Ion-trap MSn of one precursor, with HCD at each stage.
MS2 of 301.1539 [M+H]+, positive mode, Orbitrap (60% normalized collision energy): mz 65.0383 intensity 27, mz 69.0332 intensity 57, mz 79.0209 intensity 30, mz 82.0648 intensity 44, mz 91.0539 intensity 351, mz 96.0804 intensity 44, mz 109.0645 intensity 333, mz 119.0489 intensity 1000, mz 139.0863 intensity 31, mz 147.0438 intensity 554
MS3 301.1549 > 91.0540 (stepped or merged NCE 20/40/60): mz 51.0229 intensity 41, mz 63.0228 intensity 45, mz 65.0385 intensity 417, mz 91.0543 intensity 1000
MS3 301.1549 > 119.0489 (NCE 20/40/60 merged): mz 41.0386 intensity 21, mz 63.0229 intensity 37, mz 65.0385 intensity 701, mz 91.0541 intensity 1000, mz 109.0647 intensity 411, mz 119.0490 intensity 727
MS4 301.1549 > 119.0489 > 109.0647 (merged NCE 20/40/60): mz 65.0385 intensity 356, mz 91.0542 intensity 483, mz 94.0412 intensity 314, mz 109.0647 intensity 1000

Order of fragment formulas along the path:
C17H21N2O3+ -(C10H14N2O3)-> C7H7+
C17H21N2O3+ -(C9H14N2O2)-> C8H7O+
1. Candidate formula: C17H20N2O3
2. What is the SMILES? O=C(c1ccc2c(c1)COC2)N1CCC2(CC1)CNC(=O)C2
